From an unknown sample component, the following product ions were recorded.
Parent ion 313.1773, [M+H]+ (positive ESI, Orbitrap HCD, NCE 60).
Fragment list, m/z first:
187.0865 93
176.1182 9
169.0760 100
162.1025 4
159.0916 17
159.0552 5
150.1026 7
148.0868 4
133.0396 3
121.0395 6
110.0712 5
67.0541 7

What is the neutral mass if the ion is [M+H]+? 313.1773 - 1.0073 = 312.1700 Da.
Within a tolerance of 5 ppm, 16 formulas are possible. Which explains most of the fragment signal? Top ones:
C8H22ClFN10 -0.4 ppm, 52%
C16H20N6O +0.5 ppm, 100%
C13H21FN6O2 -3.1 ppm, 24%
Consensus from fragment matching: C16H20N6O (+0.5 ppm error, RDBE 10).
With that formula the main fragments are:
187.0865 C11H11N2O+, loss of C5H10N4
176.1182 C10H14N3+, loss of C6H7N3O
169.0760 C11H9N2+, loss of C5H12N4O
159.0916 C10H11N2+, loss of C6H10N4O
150.1026 C8H12N3+, loss of C8H9N3O
121.0395 C6H5N2O+, loss of C10H16N4
67.0541 C5H7+, loss of C11H14N6O
Assign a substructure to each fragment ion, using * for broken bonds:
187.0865 *C(=O)c1cnccc1N1CCC(*)CC1
176.1182 *CCC(CC*)c1nnc2n1CCC2
159.0916 *c1cnccc1N1CCC(*)CC1
121.0395 *c1ccncc1C(N)=O
Verdict: NC(=O)c1cnccc1N1CCC(c2nnc3n2CCC3)CC1 (formula C16H20N6O).
